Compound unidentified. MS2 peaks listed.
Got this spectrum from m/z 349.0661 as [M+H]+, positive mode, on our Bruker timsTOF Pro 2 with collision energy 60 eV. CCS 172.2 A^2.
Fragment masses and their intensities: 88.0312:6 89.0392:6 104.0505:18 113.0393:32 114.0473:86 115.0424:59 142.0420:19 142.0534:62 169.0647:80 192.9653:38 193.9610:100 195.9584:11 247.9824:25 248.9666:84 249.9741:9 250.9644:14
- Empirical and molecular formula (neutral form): C15H17BrN4O
- Give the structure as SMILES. CC1CN(C(=O)c2[nH]nc(-c3ccccc3)c2Br)CCN1
